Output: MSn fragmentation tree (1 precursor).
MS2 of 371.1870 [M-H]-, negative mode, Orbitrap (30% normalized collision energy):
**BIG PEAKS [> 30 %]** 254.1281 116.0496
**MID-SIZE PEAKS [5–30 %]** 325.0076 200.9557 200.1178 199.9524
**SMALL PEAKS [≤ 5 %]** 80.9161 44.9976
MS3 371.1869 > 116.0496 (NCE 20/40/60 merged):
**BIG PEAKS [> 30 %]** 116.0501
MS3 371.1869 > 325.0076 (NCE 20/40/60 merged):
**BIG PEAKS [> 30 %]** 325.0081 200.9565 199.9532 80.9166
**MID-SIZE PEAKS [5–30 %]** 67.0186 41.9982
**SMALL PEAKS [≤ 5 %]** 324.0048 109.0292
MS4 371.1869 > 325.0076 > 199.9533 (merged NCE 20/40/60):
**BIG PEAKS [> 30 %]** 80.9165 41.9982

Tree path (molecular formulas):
C23H23N4O- -(C15H17N3O)-> C8H6N-
{"formula": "C23H24N4O", "smiles": "O=C(CCn1ccc2ccccc21)N1CCCCC1c1nc2ccccc2[nH]1", "name": "1-[2-(1H-benzimidazol-2-yl)piperidin-1-yl]-3-(1H-indol-1-yl)propan-1-one"}
